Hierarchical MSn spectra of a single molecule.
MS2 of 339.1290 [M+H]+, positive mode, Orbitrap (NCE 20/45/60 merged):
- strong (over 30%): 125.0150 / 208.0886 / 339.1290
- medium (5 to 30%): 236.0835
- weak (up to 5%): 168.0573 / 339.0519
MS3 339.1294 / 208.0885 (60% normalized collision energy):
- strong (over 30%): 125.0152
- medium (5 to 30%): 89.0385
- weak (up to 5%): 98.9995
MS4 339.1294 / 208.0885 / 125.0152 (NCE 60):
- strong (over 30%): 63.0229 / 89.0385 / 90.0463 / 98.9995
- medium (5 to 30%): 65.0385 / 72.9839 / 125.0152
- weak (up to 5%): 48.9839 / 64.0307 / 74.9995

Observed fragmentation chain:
C17H24ClN2OS+, minus C5H9NOS gives C12H15ClN+, minus C5H9N gives C7H6Cl+
Formula	C17H23ClN2OS
Smiles	C1(C(=O)N2CCSCC2)CCCN(Cc2ccccc2Cl)C1
Name	4-{1-[(2-chlorophenyl)methyl]piperidine-3-carbonyl}thiomorpholine
